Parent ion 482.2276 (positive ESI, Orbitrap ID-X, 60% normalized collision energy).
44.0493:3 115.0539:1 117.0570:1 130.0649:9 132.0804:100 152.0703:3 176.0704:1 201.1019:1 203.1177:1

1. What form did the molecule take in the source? [M+H]+
2. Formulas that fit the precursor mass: C26H31N3O6 (-2.0 ppm), C18H33ClFN7O5 (-2.6 ppm), C14H28F5N9O4 (+3.9 ppm); 101 CHNOPSFCl formulas within 5 ppm
3. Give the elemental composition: C26H31N3O6
4. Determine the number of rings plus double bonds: 13
5. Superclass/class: Carboxylic acids and derivatives / Amino acids, peptides, and analogues
6. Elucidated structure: CC(NC(=O)C1Cc2ccccc2CN1C(=O)OC(C)(C)C)C(=O)Nc1ccc2c(c1)OCCO2
